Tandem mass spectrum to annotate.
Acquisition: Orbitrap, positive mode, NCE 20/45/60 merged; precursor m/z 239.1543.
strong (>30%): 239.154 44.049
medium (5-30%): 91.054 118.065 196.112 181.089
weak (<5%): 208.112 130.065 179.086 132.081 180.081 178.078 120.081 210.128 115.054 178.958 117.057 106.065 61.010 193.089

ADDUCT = [M+H]+
FRAGMENTS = 196.112 C14H14N+; 181.089 C13H11N+; 118.065 C8H8N+; 91.054 C7H7+; 44.049 C2H6N+
FORMULA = C16H18N2
NAME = Nomifensine
SMILES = CN1Cc2c(N)cccc2C(c2ccccc2)C1
